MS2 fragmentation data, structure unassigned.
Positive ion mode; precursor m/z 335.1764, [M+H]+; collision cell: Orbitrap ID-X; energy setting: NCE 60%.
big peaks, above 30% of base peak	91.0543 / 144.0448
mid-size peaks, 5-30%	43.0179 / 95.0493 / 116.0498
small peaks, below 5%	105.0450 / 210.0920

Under [M+H]+, neutral M equals 335.1764 - 1.0073 = 334.1691 Da.
Exam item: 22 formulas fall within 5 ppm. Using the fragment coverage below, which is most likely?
C18H23FN2O3 -0.4 ppm, 99%
C21H22N2O2 +3.0 ppm, 100%
C13H27ClN6S -4.5 ppm, 86%
Selected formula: C21H22N2O2 (error +3.0 ppm, RDBE 12).
Peak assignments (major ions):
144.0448 C9H6NO+, loss of C12H17NO
116.0498 C8H6N+, loss of C13H17NO2
91.0543 C7H7+, loss of C14H16N2O2; benzyl/tropylium
For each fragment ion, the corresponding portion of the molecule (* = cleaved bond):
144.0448 *c1onc(-c2ccccc2)c1*
91.0543 *Cc1ccccc1
Top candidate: 5-methyl-3-phenyl-N-(4-phenylbutan-2-yl)-1,2-oxazole-4-carboxamide, C21H22N2O2, SMILES Cc1onc(-c2ccccc2)c1C(=O)NC(C)CCc1ccccc1
